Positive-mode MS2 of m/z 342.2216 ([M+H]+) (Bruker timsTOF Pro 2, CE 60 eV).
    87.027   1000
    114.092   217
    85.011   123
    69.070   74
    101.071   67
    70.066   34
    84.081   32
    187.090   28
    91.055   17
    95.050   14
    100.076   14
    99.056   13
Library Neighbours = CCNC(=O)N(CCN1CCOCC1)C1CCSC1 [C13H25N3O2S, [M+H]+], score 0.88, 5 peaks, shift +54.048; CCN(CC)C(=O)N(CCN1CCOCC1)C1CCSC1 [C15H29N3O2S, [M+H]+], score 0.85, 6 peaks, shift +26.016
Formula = C17H31N3O2S
Fragments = 114.092 C6H12NO+; 87.027 C4H7S+; 85.011 C4H5S+
Rdbe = 4
Name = 3-cyclopentyl-3-methyl-1-[2-(morpholin-4-yl)ethyl]-1-(thiolan-3-yl)urea
Smiles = CN(C(=O)N(CCN1CCOCC1)C1CCSC1)C1CCCC1
